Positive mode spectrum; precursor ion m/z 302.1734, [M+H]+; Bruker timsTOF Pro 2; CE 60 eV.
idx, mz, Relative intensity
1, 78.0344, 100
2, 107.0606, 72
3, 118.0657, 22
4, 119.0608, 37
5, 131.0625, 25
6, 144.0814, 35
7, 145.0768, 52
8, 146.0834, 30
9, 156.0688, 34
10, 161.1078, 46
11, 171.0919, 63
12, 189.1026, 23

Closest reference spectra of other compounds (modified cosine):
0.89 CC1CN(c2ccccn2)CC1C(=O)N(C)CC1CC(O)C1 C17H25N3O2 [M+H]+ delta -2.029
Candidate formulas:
C11H20FN7O2 (-0.4 ppm), C14H19N7O (+3.4 ppm), C10H24FN3O6 (+4.0 ppm); 20 CHNOPSFCl formulas within 10 ppm
Proposed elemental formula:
C14H19N7O
Please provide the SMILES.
CC1CN(c2ccccn2)CC1C(=O)NCc1nnnn1C
